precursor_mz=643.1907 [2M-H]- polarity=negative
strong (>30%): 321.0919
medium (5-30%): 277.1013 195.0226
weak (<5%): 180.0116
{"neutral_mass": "322.0987", "formula": "C15H18N2O4S", "fragments": "277.1013 C14H17N2O2S-; 195.0226 C8H7N2O2S-; 180.0116 C8H6NO2S-", "smiles": "Cc1ccc(C#N)cc1S(=O)(=O)N1CCCC1CCC(=O)O", "instrument": "Bruker timsTOF Pro 2", "collision_energy": "40 eV", "ccs": "238.0"}
